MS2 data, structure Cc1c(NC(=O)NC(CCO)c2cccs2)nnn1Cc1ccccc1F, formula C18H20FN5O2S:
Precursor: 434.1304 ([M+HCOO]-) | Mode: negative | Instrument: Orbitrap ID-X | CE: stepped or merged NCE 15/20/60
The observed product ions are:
strong (>30%): 182.027
medium (5-30%): 388.125 44.998 41.998 152.017 116.050 109.011
weak (<5%): 44.014
